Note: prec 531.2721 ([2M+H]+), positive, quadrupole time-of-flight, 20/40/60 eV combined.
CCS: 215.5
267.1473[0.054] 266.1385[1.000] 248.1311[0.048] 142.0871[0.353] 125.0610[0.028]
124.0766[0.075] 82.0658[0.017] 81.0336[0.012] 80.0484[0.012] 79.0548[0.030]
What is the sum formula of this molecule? C14H19NO4. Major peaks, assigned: 266.1385 C14H20NO4+, 142.0871 C7H12NO2+, 124.0766 C7H10NO+. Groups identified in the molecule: carboxylic acid, amide, pyrrolidine. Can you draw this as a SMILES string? O=C(O)C1CC2CCC1N2C(=O)C1CC2CCC1O2.
